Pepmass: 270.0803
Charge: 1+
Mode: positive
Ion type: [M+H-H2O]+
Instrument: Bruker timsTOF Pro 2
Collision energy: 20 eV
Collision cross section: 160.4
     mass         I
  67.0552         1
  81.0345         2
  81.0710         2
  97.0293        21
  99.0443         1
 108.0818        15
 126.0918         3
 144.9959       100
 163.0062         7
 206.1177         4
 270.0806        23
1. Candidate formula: C12H17NO5S
2. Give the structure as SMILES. Cc1ccc(S(=O)(=O)NC2CCC(CC(=O)O)C2)o1
